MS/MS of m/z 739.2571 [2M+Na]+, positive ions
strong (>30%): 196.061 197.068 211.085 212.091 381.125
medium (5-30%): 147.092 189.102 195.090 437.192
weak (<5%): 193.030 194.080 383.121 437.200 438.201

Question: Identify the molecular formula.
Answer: C19H22N2O3S
Question: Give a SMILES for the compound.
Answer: N1(S(=O)(=O)c2ccc(CC)cc2)CCCc2cccc(NC(C)=O)c21
Question: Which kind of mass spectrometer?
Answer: Bruker timsTOF Pro 2
Question: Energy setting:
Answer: 60 eV
Question: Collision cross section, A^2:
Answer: 258.6
